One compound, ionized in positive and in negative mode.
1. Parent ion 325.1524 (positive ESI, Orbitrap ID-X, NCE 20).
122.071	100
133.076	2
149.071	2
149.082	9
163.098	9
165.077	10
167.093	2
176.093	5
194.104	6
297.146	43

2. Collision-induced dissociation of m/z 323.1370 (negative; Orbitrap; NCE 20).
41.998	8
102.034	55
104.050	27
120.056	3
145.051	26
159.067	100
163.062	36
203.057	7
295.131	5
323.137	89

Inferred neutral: 324.1451 from 325.1524 as [M+H]+; 324.1443 from 323.1370 as [M-H]-
Question: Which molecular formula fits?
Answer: C15H16N8O
Question: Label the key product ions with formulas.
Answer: from the [M-H]- precursor, 163.062 C7H7N4O-; 159.067 C8H7N4-; 145.051 C7H5N4-; 120.056 C6H6N3-; 41.998 CNO-
Question: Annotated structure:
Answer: O=C(Cn1nnc(-c2ccccc2)n1)NC1CCc2ncnn2C1
